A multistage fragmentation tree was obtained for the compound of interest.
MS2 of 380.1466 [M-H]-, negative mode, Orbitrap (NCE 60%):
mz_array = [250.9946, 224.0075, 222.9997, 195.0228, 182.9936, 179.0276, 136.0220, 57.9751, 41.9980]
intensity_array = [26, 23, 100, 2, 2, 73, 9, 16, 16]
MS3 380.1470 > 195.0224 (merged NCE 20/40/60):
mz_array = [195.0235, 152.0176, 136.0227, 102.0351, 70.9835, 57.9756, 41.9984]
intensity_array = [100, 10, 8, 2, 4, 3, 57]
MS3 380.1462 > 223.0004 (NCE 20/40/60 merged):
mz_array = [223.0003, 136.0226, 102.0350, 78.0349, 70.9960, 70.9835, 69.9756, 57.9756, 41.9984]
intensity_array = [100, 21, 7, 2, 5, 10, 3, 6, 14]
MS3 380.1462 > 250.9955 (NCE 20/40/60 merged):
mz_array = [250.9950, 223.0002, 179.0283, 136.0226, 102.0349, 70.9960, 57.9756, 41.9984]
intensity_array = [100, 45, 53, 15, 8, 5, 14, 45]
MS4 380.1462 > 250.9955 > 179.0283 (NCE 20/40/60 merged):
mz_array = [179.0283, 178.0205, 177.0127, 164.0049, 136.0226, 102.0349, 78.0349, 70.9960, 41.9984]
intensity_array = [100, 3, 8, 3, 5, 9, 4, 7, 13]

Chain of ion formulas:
C18H26N3O2S2- -(C9H19NO)-> C9H7N2OS2-
C18H26N3O2S2- -(C8H19N)-> C10H7N2O2S2- -(C2OS)-> C8H7N2OS-
formula: C18H27N3O2S2
smiles: C(CCC)N(CCCC)C(=O)CSc1nc2sc(C)c(C)c2c(=O)[nH]1
